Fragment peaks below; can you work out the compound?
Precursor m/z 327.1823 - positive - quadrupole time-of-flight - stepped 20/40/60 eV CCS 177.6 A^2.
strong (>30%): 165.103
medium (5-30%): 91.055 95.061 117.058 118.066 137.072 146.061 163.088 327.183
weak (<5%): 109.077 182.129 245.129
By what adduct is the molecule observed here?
[M+H]+
Formula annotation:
C18H22N4O2
Which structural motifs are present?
amide; pyridine; pyrazole
Can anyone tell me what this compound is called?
N-[(2R,3S)-2-(1-methyl-1H-pyrazol-4-yl)oxan-3-yl]-2-(pyridin-3-yl)cyclopropane-1-carboxamide
Assigned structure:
Cn1cc(C2OCCCC2NC(=O)C2CC2c2cccnc2)cn1
